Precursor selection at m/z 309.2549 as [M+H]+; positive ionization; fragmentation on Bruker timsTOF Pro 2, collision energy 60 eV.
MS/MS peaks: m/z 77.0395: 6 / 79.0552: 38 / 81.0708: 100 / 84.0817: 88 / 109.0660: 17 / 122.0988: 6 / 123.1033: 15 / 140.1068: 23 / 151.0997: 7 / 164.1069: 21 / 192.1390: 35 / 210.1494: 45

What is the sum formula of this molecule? C18H32N2O2. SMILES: O=C(C1CCC(O)CC1)N1CCCC1CN1CCCCCC1.
